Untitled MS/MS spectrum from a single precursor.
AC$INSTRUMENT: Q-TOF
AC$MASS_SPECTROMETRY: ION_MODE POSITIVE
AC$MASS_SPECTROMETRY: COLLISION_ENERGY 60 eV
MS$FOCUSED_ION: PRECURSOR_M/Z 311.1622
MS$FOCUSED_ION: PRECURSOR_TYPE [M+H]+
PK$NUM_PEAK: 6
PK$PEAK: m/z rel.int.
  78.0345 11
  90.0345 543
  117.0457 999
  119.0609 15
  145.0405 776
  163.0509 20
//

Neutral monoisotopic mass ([M+H]+): 311.1622 - 1.0073 = 310.1549 Da
Only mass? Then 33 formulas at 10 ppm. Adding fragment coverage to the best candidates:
C13H19FN6O2 -1.4 ppm, 100%
C16H18N6O +2.3 ppm, 99%
C14H23N4O2P -3.0 ppm, 100%
C13H22N6OS -8.6 ppm, 100%
Equal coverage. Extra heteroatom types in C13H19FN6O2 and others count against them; C16H18N6O stands (+2.3 ppm, RDBE 11).
Subformula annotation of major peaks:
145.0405 C8H5N2O+, loss of C8H14N4
117.0457 C7H5N2+, loss of C9H14N4O
Fragment-to-structure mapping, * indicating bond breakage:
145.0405 *C(=O)c1cn2ccccc2n1
117.0457 *c1cn2ccccc2n1
The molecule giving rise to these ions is c1c(C(=O)N2CCn3c(nnc3C(C)C)C2)nc2ccccn12 (C16H18N6O).
